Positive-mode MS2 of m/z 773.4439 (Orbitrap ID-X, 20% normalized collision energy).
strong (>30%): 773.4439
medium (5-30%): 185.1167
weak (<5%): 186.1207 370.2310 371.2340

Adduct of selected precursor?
[M+Na]+
Elemental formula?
C41H66O12
What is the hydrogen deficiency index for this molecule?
9
Based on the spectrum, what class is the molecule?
Macrolides and analogues
State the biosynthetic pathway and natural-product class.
Polyketides / Polyethers
SMILES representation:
CCC1CC2CCC(O2)C(C)C(=O)OC(C)CC2CCC(O2)C(C)C(=O)OC(C)CC2CCC(O2)C(C)C(=O)OC(C)CC2CCC(O2)C(C)C(=O)O1
Best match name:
Monactin
What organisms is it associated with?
Streptomyces griseus, Streptomyces globisporus, Streptomyces araujoniae
